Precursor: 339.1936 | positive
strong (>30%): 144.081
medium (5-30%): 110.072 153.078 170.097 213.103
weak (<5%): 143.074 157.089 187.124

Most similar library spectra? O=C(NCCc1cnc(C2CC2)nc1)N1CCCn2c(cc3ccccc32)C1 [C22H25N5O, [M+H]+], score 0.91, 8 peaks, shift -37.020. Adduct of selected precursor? [M+H]+. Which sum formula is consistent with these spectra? C18H22N6O. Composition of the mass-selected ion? C18H23N6O+. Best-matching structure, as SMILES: CCc1nc(CNC(=O)N2CCCn3c(cc4ccccc43)C2)n[nH]1. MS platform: Bruker timsTOF Pro 2. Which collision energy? 40 eV. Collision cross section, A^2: 176.6.
